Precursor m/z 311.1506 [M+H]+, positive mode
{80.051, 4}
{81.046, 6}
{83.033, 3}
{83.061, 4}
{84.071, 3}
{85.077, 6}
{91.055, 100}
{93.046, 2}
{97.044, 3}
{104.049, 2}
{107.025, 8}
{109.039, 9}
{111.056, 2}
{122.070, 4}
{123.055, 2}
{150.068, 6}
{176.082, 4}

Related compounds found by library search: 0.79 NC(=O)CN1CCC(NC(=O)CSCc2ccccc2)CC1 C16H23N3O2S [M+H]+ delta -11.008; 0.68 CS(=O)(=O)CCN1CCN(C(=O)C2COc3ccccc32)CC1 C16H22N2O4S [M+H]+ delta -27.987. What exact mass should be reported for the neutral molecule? 310.1430. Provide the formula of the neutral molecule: C17H18N4O2. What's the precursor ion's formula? C17H19N4O2+. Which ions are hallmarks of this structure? 91.055 = benzyl/tropylium. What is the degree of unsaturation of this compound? 11. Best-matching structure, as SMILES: O=C(Cc1ccccc1)N1CCN(C(=O)c2ccnnc2)CC1. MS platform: Bruker timsTOF Pro 2. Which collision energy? 60 eV. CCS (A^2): 165.0.
